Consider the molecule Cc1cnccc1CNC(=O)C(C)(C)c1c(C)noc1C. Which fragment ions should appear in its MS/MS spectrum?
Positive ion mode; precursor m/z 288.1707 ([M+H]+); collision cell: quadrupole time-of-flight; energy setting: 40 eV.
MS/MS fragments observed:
strong (>30%): 94.0658 96.0815 106.0660 107.0738 121.0769 122.0845 138.0922 149.0719 288.1709
medium (5-30%): 77.0395 79.0544 80.0500 81.0702 93.0581 107.0612 124.0768 189.1032 191.1182 217.0973 258.1243
Collision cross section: 170.6
